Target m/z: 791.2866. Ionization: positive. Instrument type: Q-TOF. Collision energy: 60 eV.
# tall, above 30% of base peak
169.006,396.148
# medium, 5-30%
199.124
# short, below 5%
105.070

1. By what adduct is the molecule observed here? [2M+H]+
2. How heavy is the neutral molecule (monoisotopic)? 395.1401
3. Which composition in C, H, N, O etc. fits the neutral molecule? C22H22ClN3O2
4. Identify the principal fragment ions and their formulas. 396.148 C22H23ClN3O2+; 169.006 C8H6ClO2+; 105.070 C8H9+
5. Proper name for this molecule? 5-(3-chloro-4-methoxybenzoyl)-1-(2-phenylethyl)-1H,4H,5H,6H,7H-imidazo[4,5-c]pyridine
6. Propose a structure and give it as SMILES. COc1ccc(C(=O)N2CCc3c(ncn3CCc3ccccc3)C2)cc1Cl
